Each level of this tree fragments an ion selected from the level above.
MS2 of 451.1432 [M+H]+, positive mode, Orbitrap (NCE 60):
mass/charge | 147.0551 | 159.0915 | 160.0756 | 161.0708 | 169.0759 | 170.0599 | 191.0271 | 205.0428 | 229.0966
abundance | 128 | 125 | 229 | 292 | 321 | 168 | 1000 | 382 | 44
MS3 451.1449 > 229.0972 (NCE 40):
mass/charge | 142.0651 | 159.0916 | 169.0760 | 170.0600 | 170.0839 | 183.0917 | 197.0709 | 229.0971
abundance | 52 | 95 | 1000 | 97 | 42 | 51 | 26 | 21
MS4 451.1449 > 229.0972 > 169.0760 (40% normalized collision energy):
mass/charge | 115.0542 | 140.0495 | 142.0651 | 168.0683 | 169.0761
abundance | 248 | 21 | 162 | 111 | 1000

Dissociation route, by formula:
C23H23N4O4S+ -(C10H10N2O2S)-> C13H13N2O2+ -(C2H4O2)-> C11H9N2+
Q: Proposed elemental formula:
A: C23H22N4O4S
Q: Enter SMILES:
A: COC(=O)C(Cc1c[nH]c2ccccc12)NC(=O)CSCc1nc(=O)c2ccccc2[nH]1
Q: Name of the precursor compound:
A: methyl rac-(2S)-3-(1H-indol-3-yl)-2-[[2-[(4-oxo-3H-quinazolin-2-yl)methylsulfanyl]acetyl]amino]propanoate
